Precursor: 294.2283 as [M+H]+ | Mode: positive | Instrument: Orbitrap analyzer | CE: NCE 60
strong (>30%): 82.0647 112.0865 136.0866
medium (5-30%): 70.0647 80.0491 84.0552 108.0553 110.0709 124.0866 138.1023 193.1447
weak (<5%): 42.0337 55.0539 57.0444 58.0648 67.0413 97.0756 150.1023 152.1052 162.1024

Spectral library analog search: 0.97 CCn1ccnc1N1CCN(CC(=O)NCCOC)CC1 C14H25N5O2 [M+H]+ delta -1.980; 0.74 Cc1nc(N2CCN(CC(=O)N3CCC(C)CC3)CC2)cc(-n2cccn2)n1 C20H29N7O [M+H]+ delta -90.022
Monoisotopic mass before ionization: 293.2216
What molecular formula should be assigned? C15H27N5O
Calculated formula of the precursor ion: C15H28N5O+
Structure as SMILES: CCN(CC)C(=O)CN1CCN(c2nccn2CC)CC1
